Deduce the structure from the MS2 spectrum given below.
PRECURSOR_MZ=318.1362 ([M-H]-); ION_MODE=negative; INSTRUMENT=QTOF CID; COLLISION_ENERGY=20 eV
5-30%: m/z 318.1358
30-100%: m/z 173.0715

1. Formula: C18H17N5O
2. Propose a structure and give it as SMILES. Cc1ccc2cc(C(=O)NCCc3nnc4ccccn34)[nH]c2c1
